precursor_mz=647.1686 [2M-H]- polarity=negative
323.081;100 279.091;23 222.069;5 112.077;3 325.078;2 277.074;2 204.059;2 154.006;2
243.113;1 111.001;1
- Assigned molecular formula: C15H17ClN2O4
- Give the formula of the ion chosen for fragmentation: C30H33Cl2N4O8-
- Exercise: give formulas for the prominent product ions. 323.081 C15H16ClN2O4-, 279.091 C14H16ClN2O2-, 222.069 C12H13ClNO-
- Detected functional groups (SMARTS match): carboxylic acid, amide, benzene ring, piperidine, aryl chloride
- Predicted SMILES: CNC(=O)C1CCC(C(=O)O)N(C(=O)c2ccc(Cl)cc2)C1
- Which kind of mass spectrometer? Bruker timsTOF Pro 2
- CE: stepped 20/40/60 eV
- CCS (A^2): 250.4
